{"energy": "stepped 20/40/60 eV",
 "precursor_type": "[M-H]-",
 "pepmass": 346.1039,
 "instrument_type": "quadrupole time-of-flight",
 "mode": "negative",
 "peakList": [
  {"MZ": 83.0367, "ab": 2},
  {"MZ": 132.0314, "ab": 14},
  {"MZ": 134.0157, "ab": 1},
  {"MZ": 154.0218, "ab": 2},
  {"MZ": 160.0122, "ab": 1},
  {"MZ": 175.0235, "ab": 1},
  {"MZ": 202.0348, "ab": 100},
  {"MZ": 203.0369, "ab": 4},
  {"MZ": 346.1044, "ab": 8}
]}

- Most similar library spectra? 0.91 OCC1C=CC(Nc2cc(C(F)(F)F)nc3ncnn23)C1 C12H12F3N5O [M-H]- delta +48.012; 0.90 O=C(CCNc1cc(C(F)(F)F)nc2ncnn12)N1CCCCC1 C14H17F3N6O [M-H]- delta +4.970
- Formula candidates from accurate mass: C15H12F3N7 (+1.6 ppm), C9H23ClFN7S2 (-4.9 ppm), C20H17N3OS (+5.6 ppm), C15H26NO2PS2 (-8.9 ppm); 78 CHNOPSFCl formulas within 10 ppm
- Neutral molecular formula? C15H12F3N7
- Looking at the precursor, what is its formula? C15H11F3N7-
- Detected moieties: benzene ring; imidazole; pyrimidine; trifluoromethyl
- Please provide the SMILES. CC(Nc1cc(C(F)(F)F)nc2ncnn12)c1nc2ccccc2[nH]1
- Give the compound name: N-[1-(1H-1,3-benzodiazol-2-yl)ethyl]-5-(trifluoromethyl)-[1,2,4]triazolo[1,5-a]pyrimidin-7-amine
